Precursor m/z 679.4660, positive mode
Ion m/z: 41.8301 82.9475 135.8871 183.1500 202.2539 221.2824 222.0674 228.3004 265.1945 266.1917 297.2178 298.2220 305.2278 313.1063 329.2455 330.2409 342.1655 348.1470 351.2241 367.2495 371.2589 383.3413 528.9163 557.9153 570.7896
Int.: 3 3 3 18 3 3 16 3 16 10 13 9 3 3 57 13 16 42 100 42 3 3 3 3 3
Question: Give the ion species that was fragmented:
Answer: [2M+Na]+
Question: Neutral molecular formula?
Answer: C17H32N2O4
Question: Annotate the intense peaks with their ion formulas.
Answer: 297.2178 C16H29N2O3+; 183.1500 C10H19N2O+
Question: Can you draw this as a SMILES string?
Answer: C1CN(C(=O)CC(C)(C)OC)CCCN1C(=O)CC(C)(C)OC
Question: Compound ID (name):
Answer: 3-methoxy-1-[4-(3-methoxy-3-methylbutanoyl)-1,4-diazepan-1-yl]-3-methylbutan-1-one
Question: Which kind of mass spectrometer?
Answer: Bruker timsTOF Pro 2
Question: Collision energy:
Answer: stepped 20/40/60 eV
Question: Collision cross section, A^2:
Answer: 249.0
